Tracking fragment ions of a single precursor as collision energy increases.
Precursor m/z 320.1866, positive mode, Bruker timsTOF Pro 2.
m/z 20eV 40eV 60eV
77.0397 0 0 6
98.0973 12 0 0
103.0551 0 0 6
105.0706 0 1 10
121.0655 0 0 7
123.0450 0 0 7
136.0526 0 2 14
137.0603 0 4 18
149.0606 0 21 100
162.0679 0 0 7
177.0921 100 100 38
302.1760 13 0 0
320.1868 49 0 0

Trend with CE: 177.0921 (C11H13O2+) dominant early, 149.0606 (C9H9O2+) dominant late.
Question: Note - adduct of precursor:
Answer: [M+H]+
Question: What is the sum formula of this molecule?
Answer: C18H25NO4
Question: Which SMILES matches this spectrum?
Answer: CC(C)(C(=O)NC1CCCCC1O)c1ccc2c(c1)OCCO2
